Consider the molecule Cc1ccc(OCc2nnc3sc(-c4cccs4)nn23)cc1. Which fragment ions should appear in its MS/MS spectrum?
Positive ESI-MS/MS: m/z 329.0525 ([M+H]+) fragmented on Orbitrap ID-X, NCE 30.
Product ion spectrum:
# Strong
220.9950, 222.0029, 83.9898
# Medium
329.0530, 126.9667, 121.0103, 123.0007
# Weak
148.0753, 124.0086, 121.0646, 110.0055
